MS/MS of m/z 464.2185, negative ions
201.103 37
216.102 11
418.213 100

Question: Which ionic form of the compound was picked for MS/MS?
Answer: [M+HCOO]-
Question: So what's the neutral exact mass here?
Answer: 419.2209
Question: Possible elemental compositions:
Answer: C25H29N3O3 (-1.4 ppm), C15H35FN3O7P (+1.5 ppm), C20H38ClN3S2 (+1.7 ppm), C18H34N3O6P (+4.2 ppm); 41 CHNOPSFCl formulas within 5 ppm
Question: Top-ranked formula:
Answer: C25H29N3O3
Question: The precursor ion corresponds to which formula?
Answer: C26H30N3O5-
Question: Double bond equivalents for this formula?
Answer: 13
Question: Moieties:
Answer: amide, lactam, benzene ring
Question: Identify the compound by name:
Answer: 1-(3-CYCLOBUTANEAMIDOPHENYL)-5-OXO-N-[4-(PROPAN-2-YL)PHENYL]PYRROLIDINE-3-CARBOXAMIDE
Question: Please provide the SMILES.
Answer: C(=O)(Nc1cccc(N2CC(C(=O)Nc3ccc(C(C)C)cc3)CC2=O)c1)C1CCC1
Question: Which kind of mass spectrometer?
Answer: Orbitrap ID-X
Question: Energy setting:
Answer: NCE 15
